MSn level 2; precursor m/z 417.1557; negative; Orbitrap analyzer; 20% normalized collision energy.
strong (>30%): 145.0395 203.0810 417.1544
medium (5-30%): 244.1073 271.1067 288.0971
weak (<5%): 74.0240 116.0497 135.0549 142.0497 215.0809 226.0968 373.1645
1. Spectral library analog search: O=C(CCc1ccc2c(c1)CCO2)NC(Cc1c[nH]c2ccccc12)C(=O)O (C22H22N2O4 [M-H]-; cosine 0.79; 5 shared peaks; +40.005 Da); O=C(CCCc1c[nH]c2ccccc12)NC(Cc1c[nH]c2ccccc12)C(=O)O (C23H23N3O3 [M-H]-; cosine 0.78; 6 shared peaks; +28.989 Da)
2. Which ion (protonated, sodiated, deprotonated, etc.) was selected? [M-H]-
3. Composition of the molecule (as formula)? C23H22N4O4
4. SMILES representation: c1(=O)c2ccccc2ncn1CCCC(=O)NC(Cc1c[nH]c2ccccc12)C(=O)O
